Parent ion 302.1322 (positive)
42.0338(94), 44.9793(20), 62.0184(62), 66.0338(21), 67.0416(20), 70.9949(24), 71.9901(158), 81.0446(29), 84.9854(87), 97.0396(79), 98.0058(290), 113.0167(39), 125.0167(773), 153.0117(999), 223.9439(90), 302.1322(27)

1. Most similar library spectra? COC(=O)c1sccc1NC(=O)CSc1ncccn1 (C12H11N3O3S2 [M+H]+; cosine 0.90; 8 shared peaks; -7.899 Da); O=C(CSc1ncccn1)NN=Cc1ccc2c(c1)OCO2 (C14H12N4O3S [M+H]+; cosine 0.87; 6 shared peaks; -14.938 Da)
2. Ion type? [M+H]+
3. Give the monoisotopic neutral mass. 301.1249
4. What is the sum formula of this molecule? C16H19N3OS
5. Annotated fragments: 153.0117 C6H5N2OS+; 125.0167 C5H5N2S+; 113.0167 C4H5N2S+; 71.9901 C2H2NS+; 42.0338 C2H4N+
6. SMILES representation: CCC(C)c1ccc(NC(=O)CSc2ncccn2)cc1
7. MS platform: Orbitrap ID-X, MSn scans merged into one pseudo-MS2
8. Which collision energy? merged NCE 15/20/40/60
